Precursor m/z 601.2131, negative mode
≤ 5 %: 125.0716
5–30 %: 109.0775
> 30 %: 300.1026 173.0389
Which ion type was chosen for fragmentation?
[2M-H]-
MolecularFormula:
C12H19N3O4S
Formula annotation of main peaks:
300.1026 C12H18N3O4S-, 173.0389 C6H9N2O2S-, 109.0775 C6H9N2-
Structure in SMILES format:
c1(S(=O)(=O)N2C(C)CCC2C(=O)O)c[nH]c(C(C)C)n1
Can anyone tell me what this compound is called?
rac-(2R,5R)-5-methyl-1-{[2-(propan-2-yl)-1H-imidazol-4-yl]sulfonyl}pyrrolidine-2-carboxylic acid
Which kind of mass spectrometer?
Bruker timsTOF Pro 2
Which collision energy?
20/40/60 eV combined
CCS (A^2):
237.8
